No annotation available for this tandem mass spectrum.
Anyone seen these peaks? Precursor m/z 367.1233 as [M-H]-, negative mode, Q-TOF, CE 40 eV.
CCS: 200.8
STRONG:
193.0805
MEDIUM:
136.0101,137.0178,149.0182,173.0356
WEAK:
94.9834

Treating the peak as [M-H]- leaves a neutral of 367.1233 + 1.0073 = 368.1306 Da.
There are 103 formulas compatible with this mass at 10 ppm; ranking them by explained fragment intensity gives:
C19H20N4O2S -0.3 ppm, 100%
C19H26ClO3P -0.6 ppm, 100%
C12H20N10S2 -2.2 ppm, 100%
Peak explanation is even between C19H20N4O2S and C12H20N10S2. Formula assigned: C19H20N4O2S (-0.3 ppm, RDBE 12).
Can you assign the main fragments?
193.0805 C10H13N2S-, loss of C9H6N2O2
173.0356 C9H5N2O2-, loss of C10H14N2S
149.0182 C7H5N2S-, loss of C12H14N2O2
137.0178 C6H5N2S-, loss of C13H14N2O2
136.0101 C6H4N2S-, loss of C13H15N2O2
Fragment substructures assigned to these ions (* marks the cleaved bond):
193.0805 *c1cc2c(C)nn(CC(C)C)c2s1
173.0356 *C(=O)Nc1ccc2oc(C)nc2c1
149.0182 *Cn1nc(C)c2cc(*)sc21
137.0178 *c1cc2c(C)nn(*)c2s1
The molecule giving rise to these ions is Cc1nc2cc(NC(=O)c3cc4c(C)nn(CC(C)C)c4s3)ccc2o1 (C19H20N4O2S).
